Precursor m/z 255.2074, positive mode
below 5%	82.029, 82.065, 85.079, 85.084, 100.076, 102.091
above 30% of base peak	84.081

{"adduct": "[M+H]+", "candidate_formulas": "C14H26N2O2 (+2.7 ppm), C7H23FN8O (+8.8 ppm)", "formula": "C14H26N2O2", "smiles": "CC1CCCC(NC(=O)N2CCCC(O)C2)CC1", "name": "3-hydroxy-N-(4-methylcycloheptyl)piperidine-1-carboxamide", "instrument": "Bruker timsTOF Pro 2", "collision_energy": "60 eV", "ccs": "164.0"}
